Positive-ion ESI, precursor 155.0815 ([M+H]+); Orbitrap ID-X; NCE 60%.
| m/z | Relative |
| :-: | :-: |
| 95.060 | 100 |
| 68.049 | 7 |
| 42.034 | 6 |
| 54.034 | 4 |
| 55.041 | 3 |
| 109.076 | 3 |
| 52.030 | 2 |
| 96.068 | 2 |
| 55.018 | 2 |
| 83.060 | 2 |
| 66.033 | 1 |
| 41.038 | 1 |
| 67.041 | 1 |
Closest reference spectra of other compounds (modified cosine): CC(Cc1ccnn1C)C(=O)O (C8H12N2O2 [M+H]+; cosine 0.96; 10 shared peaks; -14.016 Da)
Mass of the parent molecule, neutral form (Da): 154.0742
Candidate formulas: C7H10N2O2 (0.0 ppm)
Write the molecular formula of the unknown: C7H10N2O2
Which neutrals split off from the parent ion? CH2O2 (formic acid (or H2O + CO)) to 109.076; C2H4O2 (acetic acid) to 95.060
Rings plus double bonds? 4
Does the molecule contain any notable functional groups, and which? carboxylic acid; pyrazole
Proposed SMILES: Cn1nccc1CCC(=O)O
